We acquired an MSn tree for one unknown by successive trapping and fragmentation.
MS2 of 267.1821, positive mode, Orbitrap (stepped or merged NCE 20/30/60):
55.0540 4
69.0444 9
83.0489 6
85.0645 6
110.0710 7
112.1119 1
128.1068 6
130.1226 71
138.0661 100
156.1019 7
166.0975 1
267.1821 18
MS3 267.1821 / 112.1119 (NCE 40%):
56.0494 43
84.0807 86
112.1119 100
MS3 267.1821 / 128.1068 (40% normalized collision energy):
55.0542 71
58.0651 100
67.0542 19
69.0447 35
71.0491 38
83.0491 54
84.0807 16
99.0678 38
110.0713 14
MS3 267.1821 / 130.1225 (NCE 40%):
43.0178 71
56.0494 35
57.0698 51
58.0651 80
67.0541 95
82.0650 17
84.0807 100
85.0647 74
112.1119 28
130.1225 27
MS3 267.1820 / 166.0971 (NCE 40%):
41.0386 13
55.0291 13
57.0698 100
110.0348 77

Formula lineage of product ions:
C13H23N4O2+, minus C6H9N3O2 gives C7H14N+
C13H23N4O2+, minus C6H9N3O gives C7H14NO+
C13H23N4O2+, minus C6H7N3O gives C7H16NO+
C13H23N4O2+, minus C5H11NO gives C8H12N3O+
Adduct: [M+H]+
Formula: C13H22N4O2
Smiles: CCN(CC1CCCO1)C(=O)Nc1cc(C)nn1C
